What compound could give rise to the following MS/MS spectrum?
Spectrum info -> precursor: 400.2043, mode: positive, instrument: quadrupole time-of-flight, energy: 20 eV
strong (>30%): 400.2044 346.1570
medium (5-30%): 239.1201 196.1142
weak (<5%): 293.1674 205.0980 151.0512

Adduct [M+H]+ -> M = 400.2043 - 1.0073 = 399.1970 Da
10 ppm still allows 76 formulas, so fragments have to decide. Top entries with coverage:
C19H27F2N3O4 +0.2 ppm, 100%
C14H25N9O5 -2.1 ppm, 100%
C22H26FN3O3 +3.0 ppm, 100%
C18H25N9S +4.2 ppm, 100%
Although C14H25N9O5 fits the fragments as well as C22H26FN3O3 does, the formula is C22H26FN3O3 (+3.0 ppm, RDBE 11).
So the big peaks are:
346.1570 C18H21FN3O3+, loss of C4H6
239.1201 C12H16FN2O2+, loss of C10H11NO
196.1142 C11H15FNO+, loss of C11H12N2O2
Likely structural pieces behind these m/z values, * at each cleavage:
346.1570 *Oc1ccc(CNC(=O)N2CCOC(c3ccc(F)c(C)c3)C2)cn1
239.1201 *NC(=O)N1CCOC(c2ccc(F)c(C)c2)C1
196.1142 *N1CCOC(c2ccc(F)c(C)c2)C1
The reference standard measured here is N-{[6-(cyclopropylmethoxy)pyridin-3-yl]methyl}-2-(4-fluoro-3-methylphenyl)morpholine-4-carboxamide, C22H26FN3O3, Cc1cc(C2CN(C(=O)NCc3ccc(OCC4CC4)nc3)CCO2)ccc1F.
